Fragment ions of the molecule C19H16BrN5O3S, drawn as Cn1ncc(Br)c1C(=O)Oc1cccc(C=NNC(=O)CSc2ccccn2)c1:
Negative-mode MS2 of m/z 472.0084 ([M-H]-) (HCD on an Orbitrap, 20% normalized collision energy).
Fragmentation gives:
mz  intensity  annotation
398.024  100
110.006  49
167.027  45
89.024  34
78.918  20
150.001  14
72.975  13
472.006  10  C19H15BrN5O3S-
